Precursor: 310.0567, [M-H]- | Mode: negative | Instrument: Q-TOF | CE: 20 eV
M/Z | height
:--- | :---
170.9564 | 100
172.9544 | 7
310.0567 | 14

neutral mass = 311.0633
formula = C13H18BrN3O
smiles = CC1(C)CCCC1NC(=O)Nc1ccncc1Br
name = 1-(3-bromopyridin-4-yl)-3-(2,2-dimethylcyclopentyl)urea
